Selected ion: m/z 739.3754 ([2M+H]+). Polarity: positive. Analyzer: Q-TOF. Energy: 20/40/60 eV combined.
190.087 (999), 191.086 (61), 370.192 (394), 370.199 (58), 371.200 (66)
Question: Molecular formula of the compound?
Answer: C21H24FN3O2
Question: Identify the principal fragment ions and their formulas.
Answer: 370.192 C21H25FN3O2+
Question: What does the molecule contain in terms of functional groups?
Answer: amide, aniline nitrogen, benzene ring, piperazine, morpholine, aryl fluoride
Question: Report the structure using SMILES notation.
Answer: O=C(c1ccc(N2CCOCC2)cc1)N1CCN(c2ccccc2F)CC1
